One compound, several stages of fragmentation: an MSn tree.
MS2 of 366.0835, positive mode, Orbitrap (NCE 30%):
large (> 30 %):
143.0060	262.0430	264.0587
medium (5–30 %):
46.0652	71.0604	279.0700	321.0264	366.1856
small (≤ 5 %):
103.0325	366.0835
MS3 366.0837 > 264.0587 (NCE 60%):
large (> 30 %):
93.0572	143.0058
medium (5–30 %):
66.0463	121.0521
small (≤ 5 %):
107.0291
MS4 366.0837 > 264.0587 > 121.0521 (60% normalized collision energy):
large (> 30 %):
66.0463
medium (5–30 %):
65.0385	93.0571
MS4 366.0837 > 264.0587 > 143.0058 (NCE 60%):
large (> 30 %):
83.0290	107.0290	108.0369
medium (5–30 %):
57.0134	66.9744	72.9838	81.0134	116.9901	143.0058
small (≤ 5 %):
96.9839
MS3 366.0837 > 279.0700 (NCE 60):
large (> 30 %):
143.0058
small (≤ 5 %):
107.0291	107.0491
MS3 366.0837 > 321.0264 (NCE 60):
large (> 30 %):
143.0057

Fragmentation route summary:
C17H18ClFN3OS+ -(C3H6N2S)-> C14H12ClFNO+ -(C7H5ClF)-> C7H7NO+
C17H18ClFN3OS+ -(C3H6N2S)-> C14H12ClFNO+ -(C7H7NO)-> C7H5ClF+
C17H18ClFN3OS+ -(C3H5NS)-> C14H13ClFN2O+
C17H18ClFN3OS+ -(C2H7N)-> C15H11ClFN2OS+
Q: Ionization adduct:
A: [M+H]+
Q: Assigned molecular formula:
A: C17H17ClFN3OS
Q: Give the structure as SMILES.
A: CCNC(=S)NN=Cc1cccc(OCc2c(F)cccc2Cl)c1
